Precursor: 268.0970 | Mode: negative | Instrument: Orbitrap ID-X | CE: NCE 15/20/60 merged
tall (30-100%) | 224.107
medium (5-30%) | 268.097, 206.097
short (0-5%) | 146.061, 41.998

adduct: [M-H]-
neutral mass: 269.1052
candidate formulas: C11H24ClNS2 (+1.5 ppm), C14H17F2NS (-2.6 ppm), C16H15NO3 (-3.4 ppm), C7H17FN5O3P (-3.8 ppm), C10H20ClNO5 (+4.7 ppm); 12 CHNOPSFCl formulas within 5 ppm
formula: C16H15NO3
precursor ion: C16H14NO3-
neutral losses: CO2 (carbon dioxide) to 224.107
diagnostic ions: 41.998 = cyanate
class: Anilides
name: Ftaxilide
smiles: c1ccc(C)c(NC(=O)c2ccccc2C(=O)O)c1C
